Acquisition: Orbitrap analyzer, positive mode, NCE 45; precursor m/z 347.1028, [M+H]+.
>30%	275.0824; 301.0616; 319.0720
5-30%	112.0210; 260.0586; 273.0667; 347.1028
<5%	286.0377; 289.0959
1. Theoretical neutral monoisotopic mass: 346.0963
2. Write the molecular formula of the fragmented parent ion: C15H18F3N2O2S+
3. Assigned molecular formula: C15H17F3N2O2S
4. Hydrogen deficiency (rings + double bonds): 7
5. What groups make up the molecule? ester; aniline nitrogen; pyridine; thiophene; trifluoromethyl
6. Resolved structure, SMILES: CCOC(=O)c1sc2nc(C(C)(C)C)cc(C(F)(F)F)c2c1N
